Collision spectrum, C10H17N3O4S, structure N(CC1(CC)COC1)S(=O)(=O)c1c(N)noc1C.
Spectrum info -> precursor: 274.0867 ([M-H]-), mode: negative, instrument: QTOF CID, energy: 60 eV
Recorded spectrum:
Mass:
63.963, 64.971, 65.998, 66.001, 77.965, 85.065, 97.040, 97.043, 111.018, 130.032
Relative:
95, 100, 11, 4, 2, 5, 3, 5, 3, 12
Ion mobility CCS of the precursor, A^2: 160.0
